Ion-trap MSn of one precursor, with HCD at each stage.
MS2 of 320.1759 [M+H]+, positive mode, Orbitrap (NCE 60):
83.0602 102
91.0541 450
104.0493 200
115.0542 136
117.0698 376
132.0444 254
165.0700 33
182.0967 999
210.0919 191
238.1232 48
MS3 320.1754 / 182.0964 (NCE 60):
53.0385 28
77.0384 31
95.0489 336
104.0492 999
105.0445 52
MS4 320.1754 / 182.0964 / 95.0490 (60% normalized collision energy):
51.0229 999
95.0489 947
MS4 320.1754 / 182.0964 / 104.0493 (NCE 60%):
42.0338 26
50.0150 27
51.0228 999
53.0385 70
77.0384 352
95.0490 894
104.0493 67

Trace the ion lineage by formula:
C20H22N3O+, minus C7H10N2O gives C13H12N+, minus C6H6 gives C7H6N+
1. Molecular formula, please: C20H21N3O
2. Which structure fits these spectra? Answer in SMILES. Cc1nccn1CCC(C(N)=O)(c1ccccc1)c1ccccc1
3. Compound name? Imidafenacin
